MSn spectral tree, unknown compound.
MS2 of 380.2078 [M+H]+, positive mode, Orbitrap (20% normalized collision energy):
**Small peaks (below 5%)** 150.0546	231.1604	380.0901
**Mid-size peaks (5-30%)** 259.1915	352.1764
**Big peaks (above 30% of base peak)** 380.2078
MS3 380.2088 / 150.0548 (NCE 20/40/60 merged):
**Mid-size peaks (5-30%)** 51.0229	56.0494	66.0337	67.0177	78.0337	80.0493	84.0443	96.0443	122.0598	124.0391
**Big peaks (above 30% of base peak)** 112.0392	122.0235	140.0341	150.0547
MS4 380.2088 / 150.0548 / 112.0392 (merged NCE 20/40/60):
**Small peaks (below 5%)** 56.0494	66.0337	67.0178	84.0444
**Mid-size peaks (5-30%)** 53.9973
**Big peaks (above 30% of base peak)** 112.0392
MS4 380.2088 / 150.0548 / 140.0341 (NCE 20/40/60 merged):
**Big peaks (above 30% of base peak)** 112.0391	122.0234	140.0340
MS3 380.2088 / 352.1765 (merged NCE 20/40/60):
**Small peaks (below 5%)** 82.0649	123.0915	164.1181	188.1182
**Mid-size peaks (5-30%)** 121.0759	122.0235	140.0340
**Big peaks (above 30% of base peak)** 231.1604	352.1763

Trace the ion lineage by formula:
C21H26N5O2+, minus C13H18N4 gives C8H8NO2+, minus C3H2 gives C5H6NO2+
C21H26N5O2+, minus C2H4 gives C19H22N5O2+
Which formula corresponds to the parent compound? C21H25N5O2
Proposed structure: O=C(c1cccnc1OCC)N1CC2CN(c3ccc(C4CC4)nn3)CC2C1
